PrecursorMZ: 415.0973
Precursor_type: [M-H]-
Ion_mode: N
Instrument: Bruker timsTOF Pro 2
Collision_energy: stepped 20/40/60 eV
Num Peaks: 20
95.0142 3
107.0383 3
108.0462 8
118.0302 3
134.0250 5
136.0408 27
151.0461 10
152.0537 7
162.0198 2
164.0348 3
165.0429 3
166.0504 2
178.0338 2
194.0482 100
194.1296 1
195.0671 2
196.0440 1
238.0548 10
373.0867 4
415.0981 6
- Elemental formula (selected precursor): C20H19N2O6S-
- What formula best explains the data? C20H20N2O6S
- Which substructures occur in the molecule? ester, amide, benzene ring, thiophene
- Any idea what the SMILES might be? CC(=O)Nc1sc2c(c1C(=O)OCC(=O)Nc1ccc3c(c1)OCO3)CCCC2
- Molecule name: [(1,3-dioxaindan-5-yl)carbamoyl]methyl 2-acetamido-4,5,6,7-tetrahydro-1-benzothiophene-3-carboxylate
